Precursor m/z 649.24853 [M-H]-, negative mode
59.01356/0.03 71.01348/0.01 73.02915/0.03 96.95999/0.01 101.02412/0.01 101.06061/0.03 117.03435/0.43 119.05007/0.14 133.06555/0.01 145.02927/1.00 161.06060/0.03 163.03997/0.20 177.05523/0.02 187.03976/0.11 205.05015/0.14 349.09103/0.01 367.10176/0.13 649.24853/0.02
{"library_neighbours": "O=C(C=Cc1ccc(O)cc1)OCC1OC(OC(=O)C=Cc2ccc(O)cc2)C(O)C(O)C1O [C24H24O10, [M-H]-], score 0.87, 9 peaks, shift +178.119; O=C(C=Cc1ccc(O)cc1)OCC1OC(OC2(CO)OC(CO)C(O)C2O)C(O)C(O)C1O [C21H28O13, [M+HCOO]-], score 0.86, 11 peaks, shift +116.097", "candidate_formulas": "C32H39ClN8O3S (+0.6 ppm), C28H40FN8O5PS (-0.9 ppm), C20H42F4N6O11S (-1.6 ppm), C26H40F6N4O6S (-2.3 ppm), C32H42O14 (-2.5 ppm); 446 CHNOPSFCl formulas within 5 ppm", "formula": "C32H42O14", "class": "Terpene glycosides", "groups": "ester, phenol, alcohol, glycoside, benzene ring", "smiles": "CC(=O)OCC1(O)CCC2C(COC3OC(CO)C(O)C(O)C3OC(=O)C=Cc3ccc(O)cc3)=COC(OC(=O)CC(C)C)C21", "instrument": "Orbitrap ID-X", "collision_energy": "NCE 20/30/60 merged"}
